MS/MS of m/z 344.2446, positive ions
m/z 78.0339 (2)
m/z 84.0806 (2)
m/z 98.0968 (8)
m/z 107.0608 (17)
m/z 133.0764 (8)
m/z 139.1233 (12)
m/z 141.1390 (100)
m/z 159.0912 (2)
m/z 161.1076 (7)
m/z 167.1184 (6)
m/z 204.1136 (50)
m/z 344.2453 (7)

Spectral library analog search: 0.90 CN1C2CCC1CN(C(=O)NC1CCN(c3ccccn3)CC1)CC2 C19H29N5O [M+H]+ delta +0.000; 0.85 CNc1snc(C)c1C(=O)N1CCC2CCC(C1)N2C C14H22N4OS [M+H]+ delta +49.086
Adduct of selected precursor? [M+H]+
Formula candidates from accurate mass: C19H29N5O (+0.3 ppm), C14H29F4N5 (+4.1 ppm), C18H34ClN3O (-5.0 ppm); 12 CHNOPSFCl formulas within 10 ppm
Which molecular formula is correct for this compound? C19H29N5O
Predicted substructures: tertiary amine, urea, pyridine, piperidine, piperazine
Connectivity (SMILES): O=C(NC1CCN(c2ccccn2)CC1)N1CCN2CCCCC2C1
Instrument: Bruker timsTOF Pro 2
Energy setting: stepped 20/40/60 eV
CCS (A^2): 188.4
